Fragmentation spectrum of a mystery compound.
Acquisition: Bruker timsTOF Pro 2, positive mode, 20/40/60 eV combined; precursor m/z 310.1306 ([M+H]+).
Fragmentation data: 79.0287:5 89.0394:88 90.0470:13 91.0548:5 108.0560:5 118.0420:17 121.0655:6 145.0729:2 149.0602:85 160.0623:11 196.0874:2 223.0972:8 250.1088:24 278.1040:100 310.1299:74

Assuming [M+H]+, subtracting the adduct gives 310.1306 - 1.0073 = 309.1233 Da for the neutral.
Taking C16H15N5O2 from the 31 candidates at 10 ppm (+2.4 ppm error, RDBE 12).
How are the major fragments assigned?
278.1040 C15H12N5O+, loss of methanol (CH4O)
250.1088 C14H12N5+, loss of C2H4O2
149.0602 C9H9O2+, loss of C7H7N5
90.0470 C7H6+, loss of C9H10N5O2
89.0394 C7H5+, loss of C9H11N5O2
Fragment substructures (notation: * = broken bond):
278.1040 *Cc1ccc(C(=O)Nc2cnn(-c3ncccn3)c2)cc1
149.0602 *C(=O)c1ccc(COC)cc1
90.0470 *Cc1ccc(*)cc1
89.0394 *Cc1ccc(*)cc1
Final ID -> COCc1ccc(C(=O)Nc2cnn(-c3ncccn3)c2)cc1 | C16H15N5O2
